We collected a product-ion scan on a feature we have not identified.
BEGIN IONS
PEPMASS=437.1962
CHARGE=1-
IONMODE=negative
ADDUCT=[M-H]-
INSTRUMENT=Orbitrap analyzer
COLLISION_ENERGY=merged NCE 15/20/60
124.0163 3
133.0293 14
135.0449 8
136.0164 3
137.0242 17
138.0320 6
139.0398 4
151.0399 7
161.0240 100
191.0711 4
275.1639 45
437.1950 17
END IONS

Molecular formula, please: C26H30O6
Any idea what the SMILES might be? C=C(C)C(CC=C(C)C)Cc1c(O)cc(OC)c2c1OC(c1ccc(O)cc1O)CC2=O
Name: Kurarinone
